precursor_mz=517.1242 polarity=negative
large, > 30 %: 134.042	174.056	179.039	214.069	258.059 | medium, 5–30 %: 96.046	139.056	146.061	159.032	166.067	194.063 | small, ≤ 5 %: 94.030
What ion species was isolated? [2M-H]-. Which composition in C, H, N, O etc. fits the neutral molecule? C11H11F2NO4. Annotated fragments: 214.069 C10H10F2NO2-; 179.039 C9H6FNO2-; 174.056 C10H8NO2-. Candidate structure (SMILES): CC1(C(=O)NCc2ccc(C(=O)O)o2)CC1(F)F. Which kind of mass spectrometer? Bruker timsTOF Pro 2. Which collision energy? 40 eV. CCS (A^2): 210.7.
